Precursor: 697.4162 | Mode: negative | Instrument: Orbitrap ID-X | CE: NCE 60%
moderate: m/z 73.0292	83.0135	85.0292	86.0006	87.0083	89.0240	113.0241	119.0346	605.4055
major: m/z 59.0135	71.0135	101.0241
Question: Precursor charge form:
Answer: [M+HCOO]-
Question: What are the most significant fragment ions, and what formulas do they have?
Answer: 101.0241 C4H5O3-; 89.0240 C3H5O3-; 85.0292 C4H5O2-; 71.0135 C3H3O2-; 59.0135 C2H3O2-
Question: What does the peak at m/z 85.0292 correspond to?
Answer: C4H5O2-
Question: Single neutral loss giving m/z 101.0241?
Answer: C33H56O9
Question: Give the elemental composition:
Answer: C36H60O10
Question: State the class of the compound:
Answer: Terpene glycosides
Question: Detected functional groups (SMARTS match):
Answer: carboxylic acid; alcohol; glycoside; steroid-type tetracycle
Question: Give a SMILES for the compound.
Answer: CC(O)(C(=O)O)C1CCC2(C)C1CCC1(C)C2CCC2C3(C)CCC(O)C(C)(COC4OC(CO)C(O)C(O)C4O)C3CCC21C
Question: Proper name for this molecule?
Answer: Fumihopaside A
